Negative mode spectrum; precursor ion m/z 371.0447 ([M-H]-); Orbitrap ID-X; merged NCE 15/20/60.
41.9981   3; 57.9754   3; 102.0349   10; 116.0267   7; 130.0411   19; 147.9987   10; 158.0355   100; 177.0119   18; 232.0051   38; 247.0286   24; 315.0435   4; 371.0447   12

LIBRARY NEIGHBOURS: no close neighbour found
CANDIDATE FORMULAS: C15H16O9S (+1.3 ppm), C18H9N6O2P (-1.3 ppm), C16H12N4O5S (-2.3 ppm), C12H8F4N8S (-2.4 ppm), C16H18ClO6P (-2.6 ppm); 93 CHNOPSFCl formulas within 5 ppm
FORMULA: C16H12N4O5S
SMILES: COC(=O)c1ccc(CSc2n[nH]c(=O)c3cc(-c4ccco4)nn23)o1
NAME: METHYL 5-({[2-(FURAN-2-YL)-4-OXO-4H,5H-PYRAZOLO[1,5-D][1,2,4]TRIAZIN-7-YL]SULFANYL}METHYL)FURAN-2-CARBOXYLATE
